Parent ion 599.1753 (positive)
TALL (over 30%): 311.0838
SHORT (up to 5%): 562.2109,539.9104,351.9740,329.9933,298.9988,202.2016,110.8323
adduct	[2M+Na]+
formula	C15H16N2O2S
instrument	Bruker timsTOF Pro 2
collision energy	20/40/60 eV combined
ccs	222.1
